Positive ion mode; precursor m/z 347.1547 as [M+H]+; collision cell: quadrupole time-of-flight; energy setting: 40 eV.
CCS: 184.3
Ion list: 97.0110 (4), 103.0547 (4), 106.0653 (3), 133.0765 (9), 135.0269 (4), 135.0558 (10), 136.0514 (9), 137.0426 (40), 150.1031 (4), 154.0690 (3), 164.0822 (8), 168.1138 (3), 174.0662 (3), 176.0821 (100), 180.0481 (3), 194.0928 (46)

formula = C17H22N4O2S
smiles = Cn1nc(C2CCCO2)cc1NC(=O)N1CCCC1c1cccs1
name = N-[1-methyl-3-(oxolan-2-yl)-1H-pyrazol-5-yl]-2-(thiophen-2-yl)pyrrolidine-1-carboxamide
